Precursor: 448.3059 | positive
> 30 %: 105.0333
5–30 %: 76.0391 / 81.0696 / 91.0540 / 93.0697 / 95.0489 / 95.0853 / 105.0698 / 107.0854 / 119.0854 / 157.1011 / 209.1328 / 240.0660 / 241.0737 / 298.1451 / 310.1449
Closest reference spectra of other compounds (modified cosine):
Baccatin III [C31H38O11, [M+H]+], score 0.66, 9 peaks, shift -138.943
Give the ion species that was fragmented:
[M+H-H2O]+
Neutral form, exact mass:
465.3090
Top-ranked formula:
C26H43NO6
Parent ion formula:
C26H42NO5+
Write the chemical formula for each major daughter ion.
107.0854 C8H11+; 105.0698 C8H9+; 95.0489 C6H7O+; 91.0540 C7H7+; 76.0391 C2H6NO2+
What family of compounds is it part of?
Steroids and steroid derivatives / Bile acids, alcohols and derivatives
Compound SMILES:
CC(CCC(=O)NCC(=O)O)C1CCC2C3C(O)CC4CC(O)CCC4(C)C3CC(O)C12C
Name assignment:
Glycocholic acid
Which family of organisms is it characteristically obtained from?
Hominidae
Which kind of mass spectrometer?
Orbitrap ID-X
Collision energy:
NCE 60
